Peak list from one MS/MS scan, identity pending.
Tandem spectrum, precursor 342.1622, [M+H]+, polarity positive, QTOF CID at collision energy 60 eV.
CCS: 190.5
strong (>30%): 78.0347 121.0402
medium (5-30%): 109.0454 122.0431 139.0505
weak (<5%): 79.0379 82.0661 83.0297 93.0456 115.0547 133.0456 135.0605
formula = C19H20FN3O2
groups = amide; benzene ring; pyridine; piperidine; aryl fluoride
name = 6-{4-[(3-fluorophenyl)methyl]piperidine-1-carbonyl}pyridine-3-carboxamide
smiles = c1cc(C(=O)N2CCC(Cc3cccc(F)c3)CC2)ncc1C(N)=O
